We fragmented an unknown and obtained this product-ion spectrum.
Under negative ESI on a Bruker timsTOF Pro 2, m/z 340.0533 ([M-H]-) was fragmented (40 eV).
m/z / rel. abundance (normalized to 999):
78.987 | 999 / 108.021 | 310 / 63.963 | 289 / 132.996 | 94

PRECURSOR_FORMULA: C14H15ClN3O3S-. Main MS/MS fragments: 132.996 C4H5O3S-; 78.987 CH3O2S-; 63.963 O2S-. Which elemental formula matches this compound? C14H16ClN3O3S. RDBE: 8. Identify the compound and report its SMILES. S(C)(=O)(=O)CCC(=O)Nc1cnn(Cc2ccc(Cl)cc2)c1. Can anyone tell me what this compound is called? N-{1-[(4-chlorophenyl)methyl]-1H-pyrazol-4-yl}-3-methanesulfonylpropanamide.
